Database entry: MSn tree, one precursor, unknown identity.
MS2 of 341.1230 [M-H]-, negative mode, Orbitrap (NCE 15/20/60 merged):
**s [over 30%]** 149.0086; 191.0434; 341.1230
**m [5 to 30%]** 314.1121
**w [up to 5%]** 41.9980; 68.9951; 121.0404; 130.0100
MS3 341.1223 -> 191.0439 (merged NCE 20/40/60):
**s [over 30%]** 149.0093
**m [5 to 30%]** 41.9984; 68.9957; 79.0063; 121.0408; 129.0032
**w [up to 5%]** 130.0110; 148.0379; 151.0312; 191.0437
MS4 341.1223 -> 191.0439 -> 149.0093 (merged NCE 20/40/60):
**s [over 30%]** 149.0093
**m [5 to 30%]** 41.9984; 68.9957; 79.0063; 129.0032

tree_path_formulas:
C15H16F3N4O2- -(C8H10N2O)-> C7H6F3N2O- -(C2H4N)-> C5H2F3NO-
Question: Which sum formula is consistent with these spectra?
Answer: C15H17F3N4O2
Question: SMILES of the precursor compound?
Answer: CC(C(=O)NC1(C#N)CCCCC1)n1nc(C(F)(F)F)ccc1=O
